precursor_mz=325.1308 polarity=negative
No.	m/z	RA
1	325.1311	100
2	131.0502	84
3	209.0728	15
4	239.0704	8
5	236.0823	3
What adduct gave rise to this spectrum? [M-H]-
Candidate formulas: C17H18N4O3 (+0.6 ppm), C13H22F3N2O2P (+3.0 ppm), C15H23N2O4P (-4.5 ppm); 46 CHNOPSFCl formulas within 10 ppm
Chemical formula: C17H18N4O3
What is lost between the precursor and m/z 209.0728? C4H8N2O2
Elucidated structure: CN(C)C(=O)Cn1cc(NC(=O)C2=Cc3ccccc3OC2)cn1
Name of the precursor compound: N-{1-[(dimethylcarbamoyl)methyl]-1H-pyrazol-4-yl}-2H-chromene-3-carboxamide
Which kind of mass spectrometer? Bruker timsTOF Pro 2
Collision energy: 20 eV
Collision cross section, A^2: 185.1
